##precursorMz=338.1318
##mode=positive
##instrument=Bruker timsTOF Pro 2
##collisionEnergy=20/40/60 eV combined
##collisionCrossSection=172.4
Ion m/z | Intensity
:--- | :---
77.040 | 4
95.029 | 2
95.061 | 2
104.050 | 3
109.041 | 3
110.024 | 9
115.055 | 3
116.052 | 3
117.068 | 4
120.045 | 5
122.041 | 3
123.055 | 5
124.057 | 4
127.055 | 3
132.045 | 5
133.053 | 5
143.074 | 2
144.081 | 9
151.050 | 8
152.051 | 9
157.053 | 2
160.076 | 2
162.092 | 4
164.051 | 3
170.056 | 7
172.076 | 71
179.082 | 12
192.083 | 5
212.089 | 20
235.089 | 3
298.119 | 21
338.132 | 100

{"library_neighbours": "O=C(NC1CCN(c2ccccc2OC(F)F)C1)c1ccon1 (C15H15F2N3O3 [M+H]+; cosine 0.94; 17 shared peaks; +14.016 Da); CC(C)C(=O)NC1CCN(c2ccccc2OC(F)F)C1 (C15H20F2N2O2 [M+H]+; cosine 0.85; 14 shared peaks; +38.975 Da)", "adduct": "[M+H]+", "candidate_formulas": "C16H17F2N3O3 (+2.2 ppm), C16H20ClF4N (+7.4 ppm), C14H17ClFN7 (+8.1 ppm), C21H17F2NO (-9.8 ppm); 59 CHNOPSFCl formulas within 10 ppm", "formula": "C16H17F2N3O3", "smiles": "N(C(=O)c1cc(C)on1)C1CCN(c2ccccc2OC(F)F)C1"}
